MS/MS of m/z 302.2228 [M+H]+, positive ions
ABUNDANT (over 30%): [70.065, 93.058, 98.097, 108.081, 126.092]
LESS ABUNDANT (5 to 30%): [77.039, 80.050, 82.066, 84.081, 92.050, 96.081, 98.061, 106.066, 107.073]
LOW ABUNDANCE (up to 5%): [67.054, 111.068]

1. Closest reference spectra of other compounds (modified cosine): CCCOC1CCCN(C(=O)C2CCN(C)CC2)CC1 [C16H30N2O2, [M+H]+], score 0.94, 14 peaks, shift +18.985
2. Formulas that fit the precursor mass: C18H27N3O (+0.4 ppm), C16H32NO2P (-5.1 ppm), C17H32ClNO (-5.7 ppm); 7 CHNOPSFCl formulas within 10 ppm
3. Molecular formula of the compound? C18H27N3O
4. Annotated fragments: 126.092 C7H12NO+, 108.081 C7H10N+, 98.097 C6H12N+, 93.058 C6H7N+, 70.065 C4H8N+
5. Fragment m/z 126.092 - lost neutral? C11H16N2
6. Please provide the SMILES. CN1CCC(C(=O)N2CCCC(Nc3ccccc3)C2)CC1
7. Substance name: 1-(1-methylpiperidine-4-carbonyl)-N-phenylpiperidin-3-amine
8. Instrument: Bruker timsTOF Pro 2
9. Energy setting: 60 eV
10. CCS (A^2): 172.2
